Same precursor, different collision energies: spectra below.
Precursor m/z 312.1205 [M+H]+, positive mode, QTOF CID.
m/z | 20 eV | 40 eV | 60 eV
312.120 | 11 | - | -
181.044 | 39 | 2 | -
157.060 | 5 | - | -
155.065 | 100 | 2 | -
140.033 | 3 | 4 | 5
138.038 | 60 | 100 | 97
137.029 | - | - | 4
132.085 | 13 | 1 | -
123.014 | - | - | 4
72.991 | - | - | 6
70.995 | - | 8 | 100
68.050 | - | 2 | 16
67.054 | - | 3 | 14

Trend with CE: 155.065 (C7H11N2S+) dominant early, 70.995 (C3H3S+) dominant late.
fragments: 181.044 C8H9N2OS+; 155.065 C7H11N2S+; 138.038 C7H8NS+; 132.085 C6H14NS+; 70.995 C3H3S+; 68.050 C4H6N+; 67.054 C5H7+
formula: C14H21N3OS2
smiles: CSC1CCC(NC(=O)NCc2csc(C3CC3)n2)C1
